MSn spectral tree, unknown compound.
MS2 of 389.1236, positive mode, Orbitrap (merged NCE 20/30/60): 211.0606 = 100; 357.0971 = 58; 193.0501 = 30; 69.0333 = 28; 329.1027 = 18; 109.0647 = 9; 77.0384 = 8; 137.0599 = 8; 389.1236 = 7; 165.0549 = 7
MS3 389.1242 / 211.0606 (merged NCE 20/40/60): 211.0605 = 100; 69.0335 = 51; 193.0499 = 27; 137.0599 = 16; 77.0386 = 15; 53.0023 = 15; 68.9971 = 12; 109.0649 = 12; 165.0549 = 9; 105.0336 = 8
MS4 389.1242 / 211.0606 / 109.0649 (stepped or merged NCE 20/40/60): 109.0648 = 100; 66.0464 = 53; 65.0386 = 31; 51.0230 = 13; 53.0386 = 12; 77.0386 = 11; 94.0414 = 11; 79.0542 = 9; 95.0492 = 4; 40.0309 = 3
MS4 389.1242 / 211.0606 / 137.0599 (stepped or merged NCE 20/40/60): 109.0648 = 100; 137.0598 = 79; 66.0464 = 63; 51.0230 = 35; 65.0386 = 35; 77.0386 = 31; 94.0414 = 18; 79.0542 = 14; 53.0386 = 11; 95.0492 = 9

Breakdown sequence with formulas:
C20H21O8+, minus C10H10O3 gives C10H11O5+, minus C3H2O4 gives C7H9O+
C20H21O8+, minus C10H10O3 gives C10H11O5+, minus C2H2O3 gives C8H9O2+
Adduct: [M+H]+
Formula: C20H20O8
Name: 3-O-methylfunicone
Smiles: C(=CC)c1occ(C(=O)c2c(OC)cc(OC)cc2C(=O)OC)c(=O)c1OC
Main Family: Trichocomaceae
